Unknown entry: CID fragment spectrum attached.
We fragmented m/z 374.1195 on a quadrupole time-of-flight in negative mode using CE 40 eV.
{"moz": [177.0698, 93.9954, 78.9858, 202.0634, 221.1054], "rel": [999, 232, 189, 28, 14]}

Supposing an [M+HCOO]- ion, M works out to 374.1195 - 44.9982 = 329.1213 Da.
formula_candidates=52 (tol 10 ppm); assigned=C14H20FN3O3S; error=+1.1 ppm; rdbe=6
Peak-by-peak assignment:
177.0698 C6H13N2O2S-, loss of C9H8FNO3
78.9858 CH3O2S-, loss of C14H18FN3O3
We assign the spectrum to 1-[(2-fluorophenyl)methyl]-3-(1-methanesulfonylpiperidin-4-yl)urea, formula C14H20FN3O3S, SMILES CS(=O)(=O)N1CCC(NC(=O)NCc2ccccc2F)CC1.
